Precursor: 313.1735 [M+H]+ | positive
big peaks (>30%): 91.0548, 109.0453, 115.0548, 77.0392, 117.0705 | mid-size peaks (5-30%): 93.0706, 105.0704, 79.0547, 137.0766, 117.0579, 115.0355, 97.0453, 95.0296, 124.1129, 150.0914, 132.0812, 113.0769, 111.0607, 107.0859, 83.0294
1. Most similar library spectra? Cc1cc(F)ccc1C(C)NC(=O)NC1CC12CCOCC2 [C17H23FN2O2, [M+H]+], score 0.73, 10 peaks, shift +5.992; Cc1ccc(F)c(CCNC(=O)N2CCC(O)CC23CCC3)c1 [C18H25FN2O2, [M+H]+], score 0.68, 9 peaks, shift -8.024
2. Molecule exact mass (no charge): 312.1649
3. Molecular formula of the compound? C16H22F2N2O2
4. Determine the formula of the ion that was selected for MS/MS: C16H23F2N2O2+
5. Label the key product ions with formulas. 109.0453 C7H6F+; 105.0704 C8H9+; 91.0548 C7H7+
6. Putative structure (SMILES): O=C(NCC1C2COCC12)N1C2CCC1CC1(C2)CC1(F)F
7. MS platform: Bruker timsTOF Pro 2
8. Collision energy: 60 eV
